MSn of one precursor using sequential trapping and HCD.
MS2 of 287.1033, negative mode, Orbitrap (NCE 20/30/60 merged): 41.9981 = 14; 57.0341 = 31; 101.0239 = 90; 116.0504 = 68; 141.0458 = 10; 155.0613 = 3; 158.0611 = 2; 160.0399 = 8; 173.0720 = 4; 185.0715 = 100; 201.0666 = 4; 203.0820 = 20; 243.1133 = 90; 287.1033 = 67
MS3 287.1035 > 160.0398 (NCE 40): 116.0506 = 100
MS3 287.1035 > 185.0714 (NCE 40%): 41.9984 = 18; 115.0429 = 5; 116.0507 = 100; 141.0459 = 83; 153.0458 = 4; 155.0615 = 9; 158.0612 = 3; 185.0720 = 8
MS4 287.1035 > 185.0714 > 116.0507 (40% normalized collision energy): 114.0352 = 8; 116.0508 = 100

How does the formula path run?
C15H15N2O4- -(C4H6O3)-> C11H9N2O- -(C3H3NO)-> C8H6N-
Adduct	[M-H]-
Formula	C15H16N2O4
Smiles	O=C(O)CC1COCCN1C(=O)c1cccc2cc[nH]c12
